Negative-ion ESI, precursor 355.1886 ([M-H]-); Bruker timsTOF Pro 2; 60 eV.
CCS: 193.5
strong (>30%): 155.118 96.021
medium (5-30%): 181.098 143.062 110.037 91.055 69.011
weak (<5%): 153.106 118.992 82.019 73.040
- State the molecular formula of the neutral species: C18H24N6O2
- Annotation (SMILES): C1(NC(=O)CNC(=O)Nc2cn(Cc3ccccc3)nn2)CCCCC1
- State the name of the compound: 2-{[(1-benzyl-1H-1,2,3-triazol-4-yl)carbamoyl]amino}-N-cyclohexylacetamide
